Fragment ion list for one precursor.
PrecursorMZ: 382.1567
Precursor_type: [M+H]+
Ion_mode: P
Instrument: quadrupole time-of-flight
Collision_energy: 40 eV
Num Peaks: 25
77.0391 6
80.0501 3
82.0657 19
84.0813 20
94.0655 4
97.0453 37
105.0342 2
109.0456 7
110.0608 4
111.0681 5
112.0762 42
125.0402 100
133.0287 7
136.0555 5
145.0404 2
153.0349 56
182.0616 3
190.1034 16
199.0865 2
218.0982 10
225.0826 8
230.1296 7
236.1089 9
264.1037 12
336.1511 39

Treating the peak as [M+H]+ leaves a neutral of 382.1567 - 1.0073 = 381.1494 Da.
Even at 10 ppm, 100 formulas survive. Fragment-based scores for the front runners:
C14H20FN9OS -0.3 ppm, 100%
C21H20FN3O3 +1.5 ppm, 100%
C11H18F3N9O3 +2.5 ppm, 100%
C19H25FNO4P -2.9 ppm, 100%
Equal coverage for C21H20FN3O3 and C11H18F3N9O3 in the MS/MS; the formula we report is C21H20FN3O3 (+1.5 ppm, RDBE 13).
Subformula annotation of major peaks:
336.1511 C20H19FN3O+, loss of formic acid (or H2O + CO) (CH2O2)
218.0982 C13H13FNO+, loss of C8H8N2O2
190.1034 C12H13FN+, loss of C9H8N2O3
153.0349 C8H6FO2+, loss of C13H15N3O
125.0402 C7H6FO+, loss of C14H15N3O2
112.0762 C6H10NO+, loss of C15H11FN2O2
97.0453 C6H6F+, loss of C15H15N3O3
84.0813 C5H10N+, loss of C16H11FN2O3; tetrahydropyridinium (piperidine type)
82.0657 C5H8N+, loss of C16H13FN2O3
Each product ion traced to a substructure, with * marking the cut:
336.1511 *C(c1ccccc1F)N1CCC(c2nc(-c3ccccc3)no2)CC1
218.0982 *C(=O)C(c1ccccc1F)N1CCC(*)CC1
190.1034 *C1CCN(C(*)c2ccccc2F)CC1
153.0349 *C(C(=O)O)c1ccccc1F
The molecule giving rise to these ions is c1cccc(-c2noc(C3CCN(C(C(=O)O)c4ccccc4F)CC3)n2)c1 (C21H20FN3O3).
Stereochemistry: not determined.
